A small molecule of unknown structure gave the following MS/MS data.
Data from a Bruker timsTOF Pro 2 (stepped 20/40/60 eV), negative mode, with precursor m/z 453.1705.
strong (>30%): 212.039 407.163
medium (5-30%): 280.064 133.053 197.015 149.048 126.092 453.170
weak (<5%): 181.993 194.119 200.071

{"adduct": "[M+HCOO]-", "formula": "C20H28N2O5S", "name": "N-[4-(6-methanesulfonyl-3,4-dihydro-2H-1,4-benzoxazin-4-yl)-4-oxobutan-2-yl]cyclohexanecarboxamide", "smiles": "CC(CC(=O)N1CCOc2ccc(S(C)(=O)=O)cc21)NC(=O)C1CCCCC1"}
